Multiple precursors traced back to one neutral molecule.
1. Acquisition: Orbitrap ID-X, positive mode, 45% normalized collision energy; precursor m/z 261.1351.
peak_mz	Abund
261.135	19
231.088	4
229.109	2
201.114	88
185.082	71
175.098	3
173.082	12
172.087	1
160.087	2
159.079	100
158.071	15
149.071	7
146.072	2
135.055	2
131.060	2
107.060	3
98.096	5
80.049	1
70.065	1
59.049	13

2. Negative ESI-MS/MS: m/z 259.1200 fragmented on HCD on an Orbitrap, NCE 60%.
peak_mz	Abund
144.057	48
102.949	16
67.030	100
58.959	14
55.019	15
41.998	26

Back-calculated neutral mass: 260.1278 from 261.1351 as [M+H]+; 260.1273 from 259.1200 as [M-H]-.
1. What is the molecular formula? C13H16N4O2
2. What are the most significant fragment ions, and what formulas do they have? from the [M+H]+ precursor, 201.114 C11H13N4+, 185.082 C10H9N4+, 159.079 C9H9N3+, 158.071 C9H8N3+, 59.049 C3H7O+
3. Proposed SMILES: C(C)(OC)C(=O)NCc1ccnc(-n2ccnc2)c1
